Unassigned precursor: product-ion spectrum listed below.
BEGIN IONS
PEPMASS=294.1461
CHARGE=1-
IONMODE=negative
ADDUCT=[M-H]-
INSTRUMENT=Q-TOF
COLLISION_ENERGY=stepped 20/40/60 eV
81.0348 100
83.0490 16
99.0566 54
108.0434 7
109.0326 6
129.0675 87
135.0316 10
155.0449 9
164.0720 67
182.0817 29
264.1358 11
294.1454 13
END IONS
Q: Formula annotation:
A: C14H21N3O4
Q: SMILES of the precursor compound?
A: C(C)c1onc(CC)c1CC(=O)N1CCOCC1C(N)=O
